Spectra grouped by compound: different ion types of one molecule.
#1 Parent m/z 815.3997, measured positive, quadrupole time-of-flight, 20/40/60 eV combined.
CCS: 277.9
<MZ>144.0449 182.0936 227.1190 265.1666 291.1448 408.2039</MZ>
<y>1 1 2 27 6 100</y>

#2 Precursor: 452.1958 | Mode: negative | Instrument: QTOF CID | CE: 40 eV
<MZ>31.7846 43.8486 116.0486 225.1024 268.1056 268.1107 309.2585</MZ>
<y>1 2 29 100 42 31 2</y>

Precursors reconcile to 407.1962 from 815.3997 as [2M+H]+; 407.1976 from 452.1958 as [M+HCOO]-.
Q: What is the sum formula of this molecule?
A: C22H25N5O3
Q: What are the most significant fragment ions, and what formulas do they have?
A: from the [2M+H]+ precursor, 408.2039 C22H26N5O3+, 291.1448 C14H19N4O3+, 265.1666 C13H21N4O2+
Q: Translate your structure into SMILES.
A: O=C(c1cc2ccccc2[nH]1)N1CCCC(n2ncc(N3CCC(O)C3)cc2=O)C1
